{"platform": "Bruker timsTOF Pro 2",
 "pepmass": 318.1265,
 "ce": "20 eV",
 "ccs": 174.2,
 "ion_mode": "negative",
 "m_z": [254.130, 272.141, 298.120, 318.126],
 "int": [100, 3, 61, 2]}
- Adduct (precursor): [M-H]-
- Write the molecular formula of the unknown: C16H18FN3O3
- Precursor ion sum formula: C16H17FN3O3-
- Fragment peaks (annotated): 298.120 C16H16N3O3-; 254.130 C15H16N3O-
- Functional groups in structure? carboxylic acid, amide, benzene ring, pyrazole, aryl fluoride
- State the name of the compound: 4-fluoro-3-[1-(pentan-3-yl)-1H-pyrazole-5-amido]benzoic acid
- Give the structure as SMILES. CCC(CC)n1nccc1C(=O)Nc1cc(C(=O)O)ccc1F
